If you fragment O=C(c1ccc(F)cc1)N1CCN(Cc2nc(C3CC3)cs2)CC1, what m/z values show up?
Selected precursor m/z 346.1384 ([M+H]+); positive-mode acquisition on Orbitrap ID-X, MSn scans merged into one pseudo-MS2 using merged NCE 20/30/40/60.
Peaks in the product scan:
[
44.9793 | 11
51.0229 | 3 [C4H3+]
53.0021 | 3 [C3HO+]
53.0385 | 15 [C4H5+]
74.0150 | 11
75.0228 | 100 [C6H3+]
93.0334 | 2
95.0290 | 16 [C6H4F+]
97.0105 | 64
98.0183 | 13
111.0261 | 4
113.0396 | 45
123.0240 | 99 [C7H4FO+]
123.0351 | 63
138.0370 | 12 [C7H8NS+]
166.0662 | 18 [C9H9FNO+]
221.1085 | 32 [C12H14FN2O+]
346.1380 | 8 [C18H21FN3OS+]
]
